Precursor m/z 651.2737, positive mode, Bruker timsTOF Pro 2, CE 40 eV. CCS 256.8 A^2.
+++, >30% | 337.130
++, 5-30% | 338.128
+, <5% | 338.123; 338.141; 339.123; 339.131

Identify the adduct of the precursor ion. [2M+Na]+. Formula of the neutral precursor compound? C13H22N4O3S. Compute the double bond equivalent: 5.
